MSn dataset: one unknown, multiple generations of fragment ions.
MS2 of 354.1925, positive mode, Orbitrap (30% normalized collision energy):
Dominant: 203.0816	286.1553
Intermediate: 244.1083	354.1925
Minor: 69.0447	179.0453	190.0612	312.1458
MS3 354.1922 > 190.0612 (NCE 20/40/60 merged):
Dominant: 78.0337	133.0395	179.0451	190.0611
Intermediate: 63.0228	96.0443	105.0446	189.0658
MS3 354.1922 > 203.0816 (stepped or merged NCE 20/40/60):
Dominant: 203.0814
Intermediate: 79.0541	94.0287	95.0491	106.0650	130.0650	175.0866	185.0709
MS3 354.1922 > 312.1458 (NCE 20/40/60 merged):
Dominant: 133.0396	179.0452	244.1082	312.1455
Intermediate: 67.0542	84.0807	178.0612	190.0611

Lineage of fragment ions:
C19H24N5O2+ -(C10H16N2)-> C9H8N3O2+
C19H24N5O2+ -(C8H13N3)-> C11H11N2O2+
C19H24N5O2+ -(C3H6)-> C16H18N5O2+
1. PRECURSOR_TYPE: [M+H]+
2. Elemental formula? C19H23N5O2
3. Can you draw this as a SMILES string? Cc1cc(C(=O)N2CCCC(n3ccnc3)C2)c2c(C(C)C)noc2n1
